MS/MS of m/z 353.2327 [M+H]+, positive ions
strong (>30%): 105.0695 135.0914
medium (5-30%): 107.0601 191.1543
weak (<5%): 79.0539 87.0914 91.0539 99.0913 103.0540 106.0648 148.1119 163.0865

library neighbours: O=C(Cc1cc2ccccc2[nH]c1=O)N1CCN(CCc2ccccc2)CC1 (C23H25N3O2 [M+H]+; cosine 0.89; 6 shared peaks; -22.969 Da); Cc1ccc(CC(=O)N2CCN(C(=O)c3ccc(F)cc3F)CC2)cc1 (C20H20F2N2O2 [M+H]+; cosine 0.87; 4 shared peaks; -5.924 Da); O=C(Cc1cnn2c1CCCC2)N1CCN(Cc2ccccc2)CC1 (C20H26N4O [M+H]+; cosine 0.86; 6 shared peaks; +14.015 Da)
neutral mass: 352.2263
candidate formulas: C14H25FN10 (+1.9 ppm), C17H33FO6 (-2.0 ppm), C21H28N4O (-2.5 ppm), C15H33ClN4O3 (+3.7 ppm); 13 CHNOPSFCl formulas within 5 ppm
formula: C21H28N4O
fragments: 191.1543 C12H19N2+, 163.0865 C9H11N2O+, 135.0914 C8H11N2+, 107.0601 C6H7N2+, 105.0695 C8H9+, 99.0913 C5H11N2+
rdbe: 10
smiles: c1cccc(CCN2CCN(C(=O)Cc3cnn4c3CCCC4)CC2)c1
instrument: Orbitrap ID-X
collision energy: NCE 60%
